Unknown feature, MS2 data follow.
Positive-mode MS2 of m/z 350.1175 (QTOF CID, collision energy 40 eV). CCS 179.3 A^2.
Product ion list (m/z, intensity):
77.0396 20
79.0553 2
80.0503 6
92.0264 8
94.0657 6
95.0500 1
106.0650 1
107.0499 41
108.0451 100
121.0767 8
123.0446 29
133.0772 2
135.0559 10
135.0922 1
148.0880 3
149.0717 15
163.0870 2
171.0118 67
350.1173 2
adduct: [M+H]+
formula: C16H19N3O4S
smiles: COc1ccc(S(=O)(=O)N2CC(NC(=O)c3cccn3C)C2)cc1
